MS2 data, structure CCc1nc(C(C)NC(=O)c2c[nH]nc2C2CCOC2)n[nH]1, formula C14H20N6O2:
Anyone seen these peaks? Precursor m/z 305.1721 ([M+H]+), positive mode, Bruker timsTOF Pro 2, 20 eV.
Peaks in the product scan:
98.0720	4	C4H8N3+
119.0609	23	C7H7N2+
124.0875	50	C6H10N3+
137.0709	5	C7H9N2O+
141.1141	100	C6H13N4+
147.0565	5	C8H7N2O+
165.0664	82	C8H9N2O2+
305.1730	86	C14H21N6O2+
Collision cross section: 171.6
